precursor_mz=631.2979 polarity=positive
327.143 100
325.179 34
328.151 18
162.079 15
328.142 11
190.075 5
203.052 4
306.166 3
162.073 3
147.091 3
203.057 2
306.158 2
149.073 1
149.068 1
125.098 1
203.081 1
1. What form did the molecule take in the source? [2M+Na]+
2. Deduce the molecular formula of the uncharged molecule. C15H20N4O3
3. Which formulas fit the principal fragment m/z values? 327.143 C15H20N4NaO3+
4. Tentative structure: Cn1c(NC2C3CCOC3C2(C)C)c(C#N)c(=O)n(C)c1=O
5. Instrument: Bruker timsTOF Pro 2
6. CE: 60 eV
7. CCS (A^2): 261.8
